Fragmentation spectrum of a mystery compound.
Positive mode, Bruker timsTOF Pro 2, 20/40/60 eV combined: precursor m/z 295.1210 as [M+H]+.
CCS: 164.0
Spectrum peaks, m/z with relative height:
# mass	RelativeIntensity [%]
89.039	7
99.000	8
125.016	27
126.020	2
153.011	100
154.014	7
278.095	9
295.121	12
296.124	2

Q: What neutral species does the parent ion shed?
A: H3N (ammonia) to 278.095
Q: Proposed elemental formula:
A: C15H19ClN2O2
Q: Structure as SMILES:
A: Cc1ccc(C(=O)N2CCCC(CC(N)=O)C2)c(Cl)c1
